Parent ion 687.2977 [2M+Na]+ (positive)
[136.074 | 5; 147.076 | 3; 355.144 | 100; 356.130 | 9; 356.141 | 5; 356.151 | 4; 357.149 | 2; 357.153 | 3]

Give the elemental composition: C18H21FN2O3. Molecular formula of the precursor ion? C36H42F2N4NaO6+. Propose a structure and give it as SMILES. Cc1ccc(F)c2[nH]c(C(=O)NC3CCOC34CCOCC4)cc12. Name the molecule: N-{1,8-dioxaspiro[4.5]decan-4-yl}-7-fluoro-4-methyl-1H-indole-2-carboxamide. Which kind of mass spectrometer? Bruker timsTOF Pro 2. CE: 60 eV. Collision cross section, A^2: 245.3.
